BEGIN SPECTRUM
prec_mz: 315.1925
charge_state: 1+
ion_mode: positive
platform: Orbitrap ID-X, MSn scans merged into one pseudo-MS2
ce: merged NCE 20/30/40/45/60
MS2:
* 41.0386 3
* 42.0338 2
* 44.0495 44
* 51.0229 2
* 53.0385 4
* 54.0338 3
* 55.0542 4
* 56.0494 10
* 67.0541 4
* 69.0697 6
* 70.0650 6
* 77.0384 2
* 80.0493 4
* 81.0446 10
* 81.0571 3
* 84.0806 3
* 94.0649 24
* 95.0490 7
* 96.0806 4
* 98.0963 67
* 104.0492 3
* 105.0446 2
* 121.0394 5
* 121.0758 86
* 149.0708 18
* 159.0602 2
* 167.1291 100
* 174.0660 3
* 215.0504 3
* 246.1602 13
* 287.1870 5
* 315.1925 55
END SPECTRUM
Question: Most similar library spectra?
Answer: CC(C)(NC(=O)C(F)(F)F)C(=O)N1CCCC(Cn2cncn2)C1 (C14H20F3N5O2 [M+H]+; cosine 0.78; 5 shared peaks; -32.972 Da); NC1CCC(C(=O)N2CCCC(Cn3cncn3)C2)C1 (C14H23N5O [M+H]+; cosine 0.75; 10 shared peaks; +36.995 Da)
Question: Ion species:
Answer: [M+H]+
Question: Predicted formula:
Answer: C16H22N6O
Question: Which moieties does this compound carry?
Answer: amide, piperidine, pyrazole
Question: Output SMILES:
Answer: C1CC(Cn2ccnn2)CN(C(=O)C2CCc3cn[nH]c3C2)C1
